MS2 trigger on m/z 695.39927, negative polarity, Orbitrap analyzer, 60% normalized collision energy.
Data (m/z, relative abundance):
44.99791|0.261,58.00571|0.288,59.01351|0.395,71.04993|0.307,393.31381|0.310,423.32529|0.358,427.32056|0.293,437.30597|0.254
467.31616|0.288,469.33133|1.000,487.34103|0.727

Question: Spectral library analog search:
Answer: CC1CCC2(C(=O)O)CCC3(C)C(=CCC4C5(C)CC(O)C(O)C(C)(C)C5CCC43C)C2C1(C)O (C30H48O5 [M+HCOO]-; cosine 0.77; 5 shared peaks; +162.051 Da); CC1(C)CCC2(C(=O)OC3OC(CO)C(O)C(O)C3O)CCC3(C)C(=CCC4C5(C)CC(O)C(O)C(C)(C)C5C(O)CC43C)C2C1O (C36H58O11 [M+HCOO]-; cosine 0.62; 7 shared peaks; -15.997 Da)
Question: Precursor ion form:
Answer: [M+HCOO]-
Question: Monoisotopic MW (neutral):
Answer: 650.4030
Question: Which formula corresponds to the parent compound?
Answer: C36H58O10
Question: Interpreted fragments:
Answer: 487.34103 C30H47O5-, 469.33133 C30H45O4-, 59.01351 C2H3O2-
Question: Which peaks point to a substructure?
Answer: 59.01351 = acetate or sugar cross-ring ion
Question: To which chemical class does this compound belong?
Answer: Lipids and lipid-like molecules > Prenol lipids > Terpene glycosides
Question: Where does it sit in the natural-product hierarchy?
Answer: Terpenoids / Triterpenoids
Question: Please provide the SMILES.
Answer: CC1CCC2(C(=O)OC3OC(CO)C(O)C(O)C3O)CCC3(C)C(=CCC4C5(C)CC(O)C(O)C(C)(C)C5CCC43C)C2C1(C)O
Question: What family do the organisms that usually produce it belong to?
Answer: Rosaceae
